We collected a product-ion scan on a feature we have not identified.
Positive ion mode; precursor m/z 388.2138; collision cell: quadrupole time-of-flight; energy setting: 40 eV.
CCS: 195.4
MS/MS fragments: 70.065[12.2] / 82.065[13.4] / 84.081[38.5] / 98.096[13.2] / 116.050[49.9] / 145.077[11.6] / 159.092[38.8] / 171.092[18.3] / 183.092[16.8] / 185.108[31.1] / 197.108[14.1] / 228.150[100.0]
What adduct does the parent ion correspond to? [M+H]+. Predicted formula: C23H25N5O. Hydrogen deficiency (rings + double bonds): 14. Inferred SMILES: Cc1cccc(-c2noc(CN3CCCN(Cc4ccc(C#N)cc4)CC3)n2)c1.
